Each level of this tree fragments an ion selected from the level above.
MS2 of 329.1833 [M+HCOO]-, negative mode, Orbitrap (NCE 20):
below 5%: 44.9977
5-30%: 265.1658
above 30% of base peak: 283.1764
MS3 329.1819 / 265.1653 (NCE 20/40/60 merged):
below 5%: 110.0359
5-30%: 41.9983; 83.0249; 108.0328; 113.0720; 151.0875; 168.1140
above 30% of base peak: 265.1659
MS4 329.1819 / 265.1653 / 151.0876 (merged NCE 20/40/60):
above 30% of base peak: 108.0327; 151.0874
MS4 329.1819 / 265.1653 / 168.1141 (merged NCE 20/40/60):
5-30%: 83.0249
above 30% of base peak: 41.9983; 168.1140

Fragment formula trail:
C14H25N4O5-, minus CH4O3 gives C13H21N4O2-, minus C5H10N2O gives C8H11N2O-
C14H25N4O5-, minus CH4O3 gives C13H21N4O2-, minus C5H7NO gives C8H14N3O-
formula	C13H24N4O3
smiles	CC(C)CC(NC(=O)C1CCCN1)C(=O)NCC(N)=O
name	Melanostatin
reported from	Streptomyces clavifer
